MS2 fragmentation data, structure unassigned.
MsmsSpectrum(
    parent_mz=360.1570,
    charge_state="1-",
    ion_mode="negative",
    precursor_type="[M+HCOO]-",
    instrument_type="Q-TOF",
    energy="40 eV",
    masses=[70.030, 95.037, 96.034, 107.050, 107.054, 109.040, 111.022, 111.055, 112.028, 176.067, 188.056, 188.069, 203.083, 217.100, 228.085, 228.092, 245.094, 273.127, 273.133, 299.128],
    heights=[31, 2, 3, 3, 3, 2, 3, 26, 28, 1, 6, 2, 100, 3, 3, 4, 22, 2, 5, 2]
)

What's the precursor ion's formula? C18H22N3O5-. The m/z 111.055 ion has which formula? C5H7N2O-. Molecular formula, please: C17H21N3O3. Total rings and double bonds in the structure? 9. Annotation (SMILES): COc1cccc(C2(NC(=O)Nc3c(C)noc3C)CCC2)c1.
